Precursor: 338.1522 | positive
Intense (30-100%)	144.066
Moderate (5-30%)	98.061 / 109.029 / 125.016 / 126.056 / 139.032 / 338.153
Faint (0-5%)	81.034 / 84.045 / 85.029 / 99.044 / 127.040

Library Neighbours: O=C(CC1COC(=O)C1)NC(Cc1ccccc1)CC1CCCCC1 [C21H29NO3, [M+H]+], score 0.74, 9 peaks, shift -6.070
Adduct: [M+H]+
Neutral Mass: 337.1445
Formula: C18H24ClNO3
Groups: lactone; amide; benzene ring; aryl chloride
Smiles: CC(C)C(C)(Cc1ccc(Cl)cc1)NC(=O)CC1COC(=O)C1
Name: N-[1-(4-chlorophenyl)-2,3-dimethylbutan-2-yl]-2-(5-oxooxolan-3-yl)acetamide
Instrument: Bruker timsTOF Pro 2
Collision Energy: stepped 20/40/60 eV
Ccs: 178.8
